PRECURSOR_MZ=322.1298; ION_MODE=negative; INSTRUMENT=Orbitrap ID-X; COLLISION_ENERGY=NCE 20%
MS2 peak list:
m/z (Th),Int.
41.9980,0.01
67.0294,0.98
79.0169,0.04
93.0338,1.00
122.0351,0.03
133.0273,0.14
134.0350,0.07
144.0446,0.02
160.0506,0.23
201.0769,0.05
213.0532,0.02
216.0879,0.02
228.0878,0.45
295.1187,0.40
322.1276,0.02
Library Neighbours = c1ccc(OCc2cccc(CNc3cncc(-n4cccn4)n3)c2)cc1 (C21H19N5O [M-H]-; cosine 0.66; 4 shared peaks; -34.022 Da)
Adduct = [M-H]-
Formula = C17H17N5O2
Name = 5-{[3-(1H-imidazol-1-yl)propyl]amino}-2-(phenoxymethyl)-1,3-oxazole-4-carbonitrile
Smiles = N#Cc1nc(COc2ccccc2)oc1NCCCn1ccnc1
